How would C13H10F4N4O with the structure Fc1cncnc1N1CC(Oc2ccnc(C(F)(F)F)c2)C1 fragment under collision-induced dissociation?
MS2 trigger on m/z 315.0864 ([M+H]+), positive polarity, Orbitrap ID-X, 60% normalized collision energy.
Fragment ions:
72.0241:3 79.0287:3 97.0193:2 99.0350:13 114.0459:5 125.0507:4 126.0459:100 132.0554:8 152.0617:12 182.0414:3
